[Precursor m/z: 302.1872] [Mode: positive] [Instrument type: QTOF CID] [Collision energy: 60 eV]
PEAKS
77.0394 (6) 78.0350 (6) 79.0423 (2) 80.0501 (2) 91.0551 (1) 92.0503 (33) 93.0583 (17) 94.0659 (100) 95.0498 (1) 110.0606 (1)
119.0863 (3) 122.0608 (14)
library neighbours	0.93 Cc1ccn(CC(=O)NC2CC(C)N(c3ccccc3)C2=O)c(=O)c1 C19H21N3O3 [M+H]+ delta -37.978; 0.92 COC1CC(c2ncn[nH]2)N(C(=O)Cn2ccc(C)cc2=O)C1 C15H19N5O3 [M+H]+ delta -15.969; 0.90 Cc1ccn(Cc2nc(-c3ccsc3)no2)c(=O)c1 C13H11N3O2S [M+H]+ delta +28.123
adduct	[M+H]+
neutral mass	301.1790
formula	C17H23N3O2
smiles	CC1CC(C)CC(c2noc(Cn3ccc(C)cc3=O)n2)C1
name	1-{[3-(3,5-dimethylcyclohexyl)-1,2,4-oxadiazol-5-yl]methyl}-4-methyl-1,2-dihydropyridin-2-one
